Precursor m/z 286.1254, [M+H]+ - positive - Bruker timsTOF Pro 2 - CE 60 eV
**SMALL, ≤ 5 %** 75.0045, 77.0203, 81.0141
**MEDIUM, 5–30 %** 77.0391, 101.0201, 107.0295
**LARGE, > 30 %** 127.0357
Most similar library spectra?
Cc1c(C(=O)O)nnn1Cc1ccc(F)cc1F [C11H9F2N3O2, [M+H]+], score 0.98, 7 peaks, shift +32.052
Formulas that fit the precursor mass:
C14H17F2NO3 (+1.7 ppm), C9H21ClFN5S (-3.2 ppm), C12H14F3N5 (-7.0 ppm), C7H14F3N7O2 (+7.1 ppm); 24 CHNOPSFCl formulas within 10 ppm
Identify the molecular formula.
C14H17F2NO3
Characteristic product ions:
77.0391 = phenyl
Which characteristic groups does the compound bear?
ester; methoxy; tertiary amine; benzene ring; morpholine; aryl fluoride
Report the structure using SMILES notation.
COC(=O)C1CN(Cc2cccc(F)c2F)CC(C)O1
